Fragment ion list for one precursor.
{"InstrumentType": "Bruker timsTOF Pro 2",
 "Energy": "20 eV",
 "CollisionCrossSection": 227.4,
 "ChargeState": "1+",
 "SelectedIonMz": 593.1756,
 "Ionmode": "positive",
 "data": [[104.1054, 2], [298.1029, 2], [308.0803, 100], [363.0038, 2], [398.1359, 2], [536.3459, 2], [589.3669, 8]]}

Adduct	[2M+Na]+
Formula	C15H15N3OS
Groups	urea, benzene ring, thiazole, alkyne
Smiles	C#CCNC(=O)NCc1sc(-c2ccccc2)nc1C
